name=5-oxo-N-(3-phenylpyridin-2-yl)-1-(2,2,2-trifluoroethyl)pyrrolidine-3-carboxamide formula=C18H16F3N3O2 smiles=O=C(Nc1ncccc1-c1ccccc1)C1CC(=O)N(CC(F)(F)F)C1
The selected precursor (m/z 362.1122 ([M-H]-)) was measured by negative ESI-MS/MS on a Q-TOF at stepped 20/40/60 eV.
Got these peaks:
167.062 <0.13> (C11H7N2-), 169.078 <0.63> (C11H9N2-), 172.022 <0.06> (C7H4F2NO2-), 192.028 <0.09> (C7H5F3NO2-), 208.077 <0.09> (C14H10NO-), 251.083 <0.11> (C15H11N2O2-), 342.106 <0.09> (C18H14F2N3O2-), 362.113 <1.00> (C18H15F3N3O2-)
Ion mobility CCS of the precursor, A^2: 180.1
